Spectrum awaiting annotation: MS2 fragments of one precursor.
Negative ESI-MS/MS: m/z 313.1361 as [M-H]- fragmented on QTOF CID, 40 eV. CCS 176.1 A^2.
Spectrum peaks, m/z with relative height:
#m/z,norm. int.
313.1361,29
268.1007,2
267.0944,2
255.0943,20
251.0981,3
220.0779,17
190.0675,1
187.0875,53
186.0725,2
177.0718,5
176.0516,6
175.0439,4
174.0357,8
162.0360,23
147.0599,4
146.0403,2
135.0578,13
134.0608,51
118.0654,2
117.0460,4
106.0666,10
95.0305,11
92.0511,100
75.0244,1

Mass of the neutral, [M-H]- basis: 313.1361 + 1.0073 = 314.1434 Da
Mass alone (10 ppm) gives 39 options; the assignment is C18H19FN2O2, error +1.0 ppm, RDBE 10.
Assign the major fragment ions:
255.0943 C15H12FN2O-, loss of C3H6O
220.0779 C12H11FNO2-, loss of C6H7N
187.0875 C11H11N2O-, loss of C7H7FO
177.0718 C11H10FO-, loss of C7H8N2O
176.0516 C10H7FNO-, loss of C8H11NO
174.0357 C10H5FNO-, loss of C8H13NO
162.0360 C9H5FNO-, loss of C9H13NO
95.0305 C6H4F-, loss of C12H14N2O2
92.0511 C6H6N-, loss of C12H12FNO2
Product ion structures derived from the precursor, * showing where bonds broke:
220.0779 *C(=O)NC1(c2cccc(F)c2)CCOCC1
177.0718 *C1(c2cccc(F)c2)CCOCC1
95.0305 *c1cccc(F)c1
92.0511 *c1ccnc(C)c1
With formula C18H19FN2O2, the structure that explains the spectrum is Cc1cc(C(=O)NC2(c3cccc(F)c3)CCOCC2)ccn1.
